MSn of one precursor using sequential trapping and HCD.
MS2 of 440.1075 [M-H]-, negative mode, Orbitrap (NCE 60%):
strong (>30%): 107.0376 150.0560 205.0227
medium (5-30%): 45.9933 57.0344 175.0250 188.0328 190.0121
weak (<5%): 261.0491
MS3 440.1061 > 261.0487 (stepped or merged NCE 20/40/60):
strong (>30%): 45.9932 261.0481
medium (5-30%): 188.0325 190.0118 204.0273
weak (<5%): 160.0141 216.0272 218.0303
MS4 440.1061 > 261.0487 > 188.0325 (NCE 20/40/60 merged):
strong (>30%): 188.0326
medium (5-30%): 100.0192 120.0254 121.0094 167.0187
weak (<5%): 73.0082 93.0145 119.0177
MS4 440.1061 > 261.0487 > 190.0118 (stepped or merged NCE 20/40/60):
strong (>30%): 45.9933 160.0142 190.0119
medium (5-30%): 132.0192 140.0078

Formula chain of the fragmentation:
C19H17F3N3O6- -(C9H9NO3)-> C10H8F3N2O3- -(C2H3NO2)-> C8H5F3NO-
C19H17F3N3O6- -(C9H9NO3)-> C10H8F3N2O3- -(C3H5NO)-> C7H3F3NO2-
{"formula": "C19H18F3N3O6", "class": "Benzenoids > Benzene and substituted derivatives > Anilides", "name": "Andarine", "smiles": "CC(=O)Nc1ccc(OCC(C)(O)C(=O)Nc2ccc([N+](=O)[O-])c(C(F)(F)F)c2)cc1"}
